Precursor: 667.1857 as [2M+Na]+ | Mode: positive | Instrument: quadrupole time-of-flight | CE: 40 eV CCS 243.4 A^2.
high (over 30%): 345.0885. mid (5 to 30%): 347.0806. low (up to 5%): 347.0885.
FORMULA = C15H18N2O4S
